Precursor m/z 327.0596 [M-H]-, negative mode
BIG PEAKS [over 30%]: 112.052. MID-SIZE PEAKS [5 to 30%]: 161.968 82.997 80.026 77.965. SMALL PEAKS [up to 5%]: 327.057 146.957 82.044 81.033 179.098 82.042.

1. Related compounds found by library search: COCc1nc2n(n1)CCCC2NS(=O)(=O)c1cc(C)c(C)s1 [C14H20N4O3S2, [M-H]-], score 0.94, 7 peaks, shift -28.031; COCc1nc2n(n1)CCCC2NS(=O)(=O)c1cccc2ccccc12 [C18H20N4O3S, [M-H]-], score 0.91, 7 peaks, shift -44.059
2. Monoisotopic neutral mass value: 328.0664
3. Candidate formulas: C12H16N4O3S2 (+1.5 ppm), C17H10F2N2O3 (+2.8 ppm), C12H9ClN10 (-9.6 ppm); 93 CHNOPSFCl formulas within 10 ppm
4. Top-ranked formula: C12H16N4O3S2
5. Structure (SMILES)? COCc1nc2n(n1)CCCC2NS(=O)(=O)c1cccs1
6. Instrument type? Bruker timsTOF Pro 2
7. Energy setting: 40 eV
8. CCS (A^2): 173.0
